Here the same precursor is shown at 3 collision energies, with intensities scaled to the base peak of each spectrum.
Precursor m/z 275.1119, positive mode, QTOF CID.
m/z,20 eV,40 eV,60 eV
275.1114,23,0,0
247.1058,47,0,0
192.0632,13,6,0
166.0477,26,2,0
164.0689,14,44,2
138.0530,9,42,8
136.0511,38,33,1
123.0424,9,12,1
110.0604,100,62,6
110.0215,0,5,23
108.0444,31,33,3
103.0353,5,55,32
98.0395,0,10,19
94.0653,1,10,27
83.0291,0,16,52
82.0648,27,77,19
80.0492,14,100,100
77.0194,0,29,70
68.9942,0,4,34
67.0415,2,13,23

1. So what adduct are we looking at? [M+H]+
2. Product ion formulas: 166.0477 C6H7F3NO+; 138.0530 C5H7F3N+; 136.0511 C6H6N3O+; 123.0424 C5H6F3+; 110.0215 C3H3F3N+; 103.0353 C5H5F2+; 98.0395 C5H5FN+; 83.0291 C5H4F+
3. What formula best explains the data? C11H13F3N4O
4. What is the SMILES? C=CCn1cc(C(=O)N2CCCC2C(F)(F)F)nn1
